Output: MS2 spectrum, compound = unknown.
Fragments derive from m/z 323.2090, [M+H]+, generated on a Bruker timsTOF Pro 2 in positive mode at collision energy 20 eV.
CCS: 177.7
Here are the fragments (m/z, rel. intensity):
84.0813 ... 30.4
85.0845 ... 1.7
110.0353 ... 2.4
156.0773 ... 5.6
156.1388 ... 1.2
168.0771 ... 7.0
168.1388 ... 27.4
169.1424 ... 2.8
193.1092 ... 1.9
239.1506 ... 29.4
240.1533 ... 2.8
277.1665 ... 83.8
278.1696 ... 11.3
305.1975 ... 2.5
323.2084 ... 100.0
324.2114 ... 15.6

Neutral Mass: 322.2005
Precursor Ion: C16H27N4O3+
Fragments: 277.1665 C14H21N4O2+; 239.1506 C11H19N4O2+; 168.1388 C10H18NO+; 168.0771 C7H10N3O2+; 156.0773 C6H10N3O2+; 84.0813 C5H10N+
Neutral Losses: C2H6O (ethanol) to 277.1665
Diagnostic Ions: 84.0813 = tetrahydropyridinium (piperidine type)
Formula: C16H26N4O3
Rdbe: 6
Groups: ester; amide; piperidine; pyrazole
Smiles: CCCCC(=O)N1CCC(n2[nH]cc(C(=O)OCC)c2=N)CC1
Name: ethyl 3-imino-2-(1-pentanoylpiperidin-4-yl)-2,3-dihydro-1H-pyrazole-4-carboxylate
